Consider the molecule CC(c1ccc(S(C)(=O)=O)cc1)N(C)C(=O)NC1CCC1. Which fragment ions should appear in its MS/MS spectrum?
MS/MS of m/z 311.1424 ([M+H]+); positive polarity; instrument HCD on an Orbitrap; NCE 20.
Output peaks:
72.0807 230 C4H10N+
75.0552 41 C2H7N2O+
121.0648 75
129.1022 999 C6H13N2O+
183.0476 732 C9H11O2S+
214.0899 132 C10H16NO2S+
311.1428 509 C15H23N2O3S+
